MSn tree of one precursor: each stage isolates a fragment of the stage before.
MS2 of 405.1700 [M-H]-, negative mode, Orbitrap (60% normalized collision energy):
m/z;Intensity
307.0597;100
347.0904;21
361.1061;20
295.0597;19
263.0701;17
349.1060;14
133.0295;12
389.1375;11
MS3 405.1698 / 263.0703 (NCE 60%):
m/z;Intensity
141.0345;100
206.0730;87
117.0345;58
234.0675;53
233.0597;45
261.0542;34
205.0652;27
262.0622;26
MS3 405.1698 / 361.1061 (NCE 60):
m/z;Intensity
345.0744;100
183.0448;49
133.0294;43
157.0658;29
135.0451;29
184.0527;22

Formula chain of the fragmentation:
C25H25O5-, minus C8H14O2 gives C17H11O3-
C25H25O5-, minus C3H8 gives C22H17O5-
Question: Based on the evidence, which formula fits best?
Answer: C25H26O5
Question: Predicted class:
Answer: Isoflavonoids / Isoflavans
Question: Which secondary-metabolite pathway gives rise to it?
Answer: Shikimates and Phenylpropanoids > Isoflavonoids
Question: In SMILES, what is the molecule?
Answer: CC(C)=CCc1c(O)c(CC=C(C)C)c2occ(-c3ccc(O)cc3)c(=O)c2c1O
Question: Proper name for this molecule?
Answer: 6,8-diprenylgenistein
